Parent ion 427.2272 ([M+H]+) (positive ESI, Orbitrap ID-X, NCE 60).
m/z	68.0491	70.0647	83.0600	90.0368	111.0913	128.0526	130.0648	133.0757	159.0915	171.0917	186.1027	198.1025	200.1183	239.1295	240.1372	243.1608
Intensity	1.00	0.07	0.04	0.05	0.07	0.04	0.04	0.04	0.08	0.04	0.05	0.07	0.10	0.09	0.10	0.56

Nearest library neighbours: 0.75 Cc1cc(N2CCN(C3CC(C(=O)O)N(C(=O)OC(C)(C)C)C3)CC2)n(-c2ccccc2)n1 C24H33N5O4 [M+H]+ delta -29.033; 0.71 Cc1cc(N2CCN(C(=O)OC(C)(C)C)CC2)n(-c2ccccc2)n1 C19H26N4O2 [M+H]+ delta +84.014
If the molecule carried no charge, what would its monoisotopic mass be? 426.2202
MolecularFormula: C22H30N6OS
Calc. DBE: 11
SMILES: Cc1cc(N2CCN(C3CNC(C(=O)N4CCSC4)C3)CC2)n(-c2ccccc2)n1
Identity: Teneligliptin
